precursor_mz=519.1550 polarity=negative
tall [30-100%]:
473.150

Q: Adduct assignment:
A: [M+HCOO]-
Q: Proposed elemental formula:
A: C25H23ClN6O2
Q: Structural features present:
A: amide; benzene ring; indole; aryl chloride
Q: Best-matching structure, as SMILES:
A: O=C(CCCc1nnc2c(=O)n(-c3ccc(Cl)cc3)ccn12)NCCc1c[nH]c2ccccc12
Q: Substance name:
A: 4-[7-(4-CHLOROPHENYL)-8-OXO-7H,8H-[1,2,4]TRIAZOLO[4,3-A]PYRAZIN-3-YL]-N-[2-(1H-INDOL-3-YL)ETHYL]BUTANAMIDE
Q: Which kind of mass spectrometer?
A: Orbitrap ID-X
Q: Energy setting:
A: NCE 15
